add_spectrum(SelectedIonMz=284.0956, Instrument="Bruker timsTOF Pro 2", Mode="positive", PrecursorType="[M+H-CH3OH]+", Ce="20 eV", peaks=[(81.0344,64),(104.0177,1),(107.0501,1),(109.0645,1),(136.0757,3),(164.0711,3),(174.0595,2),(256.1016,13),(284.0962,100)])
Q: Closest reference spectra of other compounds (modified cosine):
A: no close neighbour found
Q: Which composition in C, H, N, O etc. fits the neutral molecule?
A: C14H21NO5S
Q: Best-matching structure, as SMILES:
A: COCc1ccc(C(=O)N2CCC(C)(C)S(=O)(=O)CC2)o1
